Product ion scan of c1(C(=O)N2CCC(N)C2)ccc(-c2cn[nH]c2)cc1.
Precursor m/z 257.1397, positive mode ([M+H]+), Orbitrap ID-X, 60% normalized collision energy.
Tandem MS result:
strong (>30%): 116.049 [C8H6N+] 171.055 [C10H7N2O+]
medium (5-30%): 89.038 [C7H5+] 115.054 134.060 [C8H8NO+] 143.060 [C9H7N2+] 161.071 [C9H9N2O+]
weak (<5%): 142.052 [C9H6N2+]
